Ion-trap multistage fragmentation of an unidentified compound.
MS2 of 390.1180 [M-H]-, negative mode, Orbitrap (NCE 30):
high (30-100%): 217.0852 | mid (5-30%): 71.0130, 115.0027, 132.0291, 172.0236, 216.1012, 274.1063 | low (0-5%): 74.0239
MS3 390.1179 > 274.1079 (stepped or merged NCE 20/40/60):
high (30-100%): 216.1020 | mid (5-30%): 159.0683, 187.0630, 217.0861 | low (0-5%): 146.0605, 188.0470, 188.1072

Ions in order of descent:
C19H20NO8- -(C4H4O4)-> C15H16NO4-
- Which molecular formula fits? C19H21NO8
- What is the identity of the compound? EiM07-16913
- In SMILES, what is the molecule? CCCc1cc(=O)oc2c(C)c(OCC(=O)NC(CC(=O)O)C(=O)O)ccc12
